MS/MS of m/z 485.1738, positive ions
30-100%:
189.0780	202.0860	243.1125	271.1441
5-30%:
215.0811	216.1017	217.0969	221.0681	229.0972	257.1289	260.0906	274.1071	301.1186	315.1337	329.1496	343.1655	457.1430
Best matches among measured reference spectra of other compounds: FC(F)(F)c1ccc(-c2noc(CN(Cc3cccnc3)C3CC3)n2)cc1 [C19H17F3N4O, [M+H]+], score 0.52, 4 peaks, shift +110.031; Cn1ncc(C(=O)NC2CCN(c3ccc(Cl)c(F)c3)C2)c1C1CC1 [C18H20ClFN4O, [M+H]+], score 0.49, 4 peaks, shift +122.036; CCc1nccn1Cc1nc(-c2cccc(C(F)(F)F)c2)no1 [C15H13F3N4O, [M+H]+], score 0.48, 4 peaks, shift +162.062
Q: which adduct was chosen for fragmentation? [M+H]+
Candidate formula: C25H28N2O6S
Resolved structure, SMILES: CCOC(=O)C1CCCN(c2c(S(=O)(=O)c3ccccc3)cnc3cc(OC)c(OC)cc23)C1
Instrument: Orbitrap ID-X
CE: NCE 60
